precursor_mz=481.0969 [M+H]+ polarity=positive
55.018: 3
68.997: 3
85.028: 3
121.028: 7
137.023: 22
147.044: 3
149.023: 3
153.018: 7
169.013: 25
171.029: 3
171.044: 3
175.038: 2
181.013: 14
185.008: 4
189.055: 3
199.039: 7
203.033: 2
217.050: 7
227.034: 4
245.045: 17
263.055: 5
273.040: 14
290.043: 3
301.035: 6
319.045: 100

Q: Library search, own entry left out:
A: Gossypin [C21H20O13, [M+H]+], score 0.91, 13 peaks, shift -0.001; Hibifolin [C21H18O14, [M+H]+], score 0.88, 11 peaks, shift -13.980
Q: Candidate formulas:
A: C12H23Cl2F5N6O2S (-0.9 ppm), C21H20O13 (-1.6 ppm), C17H16N6O11 (+4.0 ppm), C19H13FN10O3S (+4.0 ppm), C18H15ClF2N8O4 (+4.9 ppm); 246 CHNOPSFCl formulas within 5 ppm
Q: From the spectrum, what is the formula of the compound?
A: C21H20O13
Q: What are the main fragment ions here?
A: 319.045 C15H11O8+; 301.035 C15H9O7+; 273.040 C14H9O6+; 181.013 C8H5O5+; 153.018 C7H5O4+
Q: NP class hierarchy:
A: Shikimates and Phenylpropanoids; Flavonoids; Flavonols
Q: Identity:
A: Quercetagitrin
Q: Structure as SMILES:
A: O=c1c(O)c(-c2ccc(O)c(O)c2)oc2cc(OC3OC(CO)C(O)C(O)C3O)c(O)c(O)c12
Q: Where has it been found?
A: Tagetes erecta, Achillea biebersteinii, Tagetes patula, Tagetes lucida, among others
Q: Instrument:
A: Orbitrap ID-X
Q: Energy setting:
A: NCE 60%
